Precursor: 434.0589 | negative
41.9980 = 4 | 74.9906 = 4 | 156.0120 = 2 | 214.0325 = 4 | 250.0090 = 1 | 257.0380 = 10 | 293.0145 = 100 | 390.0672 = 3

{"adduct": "[M-H]-", "formula": "C19H18ClN3O5S", "neutral_losses": "CO2 (carbon dioxide) to 390.0672", "diagnostic_ions": "41.9980 = cyanate", "class": "Carboxylic acids and derivatives / Amino acids, peptides, and analogues", "smiles": "Cc1onc(-c2ccccc2Cl)c1C(=O)NC1C(=O)N2C1SC(C)(C)C2C(=O)O", "name": "cloxacillin", "instrument": "Orbitrap ID-X", "collision_energy": "NCE 20"}
